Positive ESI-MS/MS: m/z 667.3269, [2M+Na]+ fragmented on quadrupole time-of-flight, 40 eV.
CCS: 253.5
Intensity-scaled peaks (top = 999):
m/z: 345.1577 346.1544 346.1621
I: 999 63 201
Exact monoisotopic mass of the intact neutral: 322.1681
What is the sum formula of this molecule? C20H22N2O2
Peak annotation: 345.1577 C20H22N2NaO2+
